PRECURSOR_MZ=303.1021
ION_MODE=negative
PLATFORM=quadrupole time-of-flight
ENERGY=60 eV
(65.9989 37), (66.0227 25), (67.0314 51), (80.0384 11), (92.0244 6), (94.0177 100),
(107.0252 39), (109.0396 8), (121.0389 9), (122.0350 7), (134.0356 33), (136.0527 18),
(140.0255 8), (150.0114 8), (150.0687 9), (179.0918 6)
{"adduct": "[M-H]-", "formula": "C15H17ClN4O", "smiles": "c1(N2CCN(C(=O)c3cn[nH]c3)CC2)cc(Cl)ccc1C", "name": "1-(5-chloro-2-methylphenyl)-4-(1H-pyrazole-4-carbonyl)piperazine"}
